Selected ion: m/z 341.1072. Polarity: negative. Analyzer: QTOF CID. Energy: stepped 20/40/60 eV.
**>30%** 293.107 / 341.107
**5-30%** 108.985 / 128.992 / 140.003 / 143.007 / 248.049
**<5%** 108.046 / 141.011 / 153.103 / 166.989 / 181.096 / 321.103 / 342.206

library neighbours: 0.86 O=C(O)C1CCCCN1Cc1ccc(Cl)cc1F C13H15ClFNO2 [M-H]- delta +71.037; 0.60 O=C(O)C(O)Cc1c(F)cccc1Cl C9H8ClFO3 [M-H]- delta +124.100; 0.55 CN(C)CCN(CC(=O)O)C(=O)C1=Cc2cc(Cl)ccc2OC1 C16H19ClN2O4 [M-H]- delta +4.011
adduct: [M-H]-
formula: C16H20ClFN2O3
precursor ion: C16H19ClFN2O3-
fragments: 321.103 C16H18ClN2O3-; 293.107 C15H18ClN2O2-; 248.049 C13H11ClNO2-; 143.007 C7H5ClF-; 128.992 C6H3ClF-; 108.985 C6H2Cl-; 108.046 C6H6NO-
groups: carboxylic acid, amide, tertiary amine, benzene ring, piperidine, aryl fluoride, aryl chloride
smiles: CN(C)C(=O)C1CCC(C(=O)O)N(Cc2ccc(Cl)cc2F)C1
